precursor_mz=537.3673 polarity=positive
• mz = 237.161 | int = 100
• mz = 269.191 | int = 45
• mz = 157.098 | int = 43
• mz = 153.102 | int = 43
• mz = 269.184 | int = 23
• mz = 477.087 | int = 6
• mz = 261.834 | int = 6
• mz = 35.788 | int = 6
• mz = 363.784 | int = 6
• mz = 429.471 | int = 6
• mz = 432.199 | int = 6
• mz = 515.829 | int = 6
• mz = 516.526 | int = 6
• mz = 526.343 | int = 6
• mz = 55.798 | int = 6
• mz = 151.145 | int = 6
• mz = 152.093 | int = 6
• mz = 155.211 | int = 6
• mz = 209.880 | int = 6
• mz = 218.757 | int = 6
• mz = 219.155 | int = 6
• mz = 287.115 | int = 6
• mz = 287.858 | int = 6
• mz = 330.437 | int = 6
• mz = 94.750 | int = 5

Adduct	[2M+H]+
Formula	C14H24N2O3
Fragments	237.161 C13H21N2O2+; 157.098 C7H13N2O2+; 153.102 C8H13N2O+
Name	(2S,4S)-N-[2-(1-methoxycyclobutyl)ethyl]-4-methyl-6-oxopiperidine-2-carboxamide
Smiles	COC1(CCNC(=O)C2CC(C)CC(=O)N2)CCC1
Instrument	Bruker timsTOF Pro 2
Collision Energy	stepped 20/40/60 eV
Ccs	231.6
